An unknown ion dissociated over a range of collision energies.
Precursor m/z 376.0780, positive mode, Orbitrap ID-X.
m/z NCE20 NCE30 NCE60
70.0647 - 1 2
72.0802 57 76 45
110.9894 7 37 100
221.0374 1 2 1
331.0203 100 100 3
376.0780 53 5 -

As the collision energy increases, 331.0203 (C15H11N2O3S2+) gives way to 110.9894 (C5H3OS+) as the dominant ion.
Adduct: [M+H]+
Formula: C17H17N3O3S2
Smiles: CN(C)CCN(C(=O)c1cccs1)c1nc2cc3c(cc2s1)OCO3
